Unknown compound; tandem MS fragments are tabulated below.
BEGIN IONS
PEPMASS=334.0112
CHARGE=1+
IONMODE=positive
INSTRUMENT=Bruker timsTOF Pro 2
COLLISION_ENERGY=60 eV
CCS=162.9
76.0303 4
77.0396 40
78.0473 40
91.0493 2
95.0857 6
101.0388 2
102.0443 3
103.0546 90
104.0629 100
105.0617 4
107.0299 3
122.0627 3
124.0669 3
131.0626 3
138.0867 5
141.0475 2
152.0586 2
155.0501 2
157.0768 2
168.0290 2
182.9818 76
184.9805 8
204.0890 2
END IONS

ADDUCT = [M+H]+
FORMULA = C12H16BrNO3S
NAME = N-[(2-bromo-3-methylphenyl)methyl]-2-methanesulfonylpropanamide
SMILES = Cc1cccc(CNC(=O)C(C)S(C)(=O)=O)c1Br
